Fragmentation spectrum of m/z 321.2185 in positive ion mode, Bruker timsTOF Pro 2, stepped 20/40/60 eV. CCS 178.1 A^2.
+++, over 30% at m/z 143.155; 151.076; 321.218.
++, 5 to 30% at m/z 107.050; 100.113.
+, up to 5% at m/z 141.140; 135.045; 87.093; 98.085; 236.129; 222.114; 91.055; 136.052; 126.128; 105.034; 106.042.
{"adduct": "[M+H]+", "formula": "C18H28N2O3", "smiles": "COc1ccc(CC(=O)N2CCN(C)CC2C(C)C)cc1OC"}
